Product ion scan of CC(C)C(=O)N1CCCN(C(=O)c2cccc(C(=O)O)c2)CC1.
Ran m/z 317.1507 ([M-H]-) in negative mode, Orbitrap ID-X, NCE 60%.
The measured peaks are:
41.9981: 1.000
44.9977: 0.291
70.0657: 0.823
85.0654: 0.492
112.0764: 0.562
119.0496: 0.247
120.0450: 0.991
146.0607: 0.222
